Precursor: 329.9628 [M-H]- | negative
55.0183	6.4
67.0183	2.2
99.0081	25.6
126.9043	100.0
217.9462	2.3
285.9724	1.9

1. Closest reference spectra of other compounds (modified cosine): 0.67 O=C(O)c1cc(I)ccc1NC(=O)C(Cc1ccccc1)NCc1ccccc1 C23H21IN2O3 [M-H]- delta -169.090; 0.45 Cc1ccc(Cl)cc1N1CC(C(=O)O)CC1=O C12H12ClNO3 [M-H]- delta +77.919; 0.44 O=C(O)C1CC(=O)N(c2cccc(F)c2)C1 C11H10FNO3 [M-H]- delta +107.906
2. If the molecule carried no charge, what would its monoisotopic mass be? 330.9705
3. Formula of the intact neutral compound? C11H10INO3
4. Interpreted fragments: 99.0081 C4H3O3-; 55.0183 C3H3O-
5. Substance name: 1-(4-iodophenyl)-5-oxopyrrolidine-3-carboxylic acid
6. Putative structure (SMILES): O=C(O)C1CC(=O)N(c2ccc(I)cc2)C1
7. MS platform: Orbitrap ID-X
8. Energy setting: 60% (normalized)
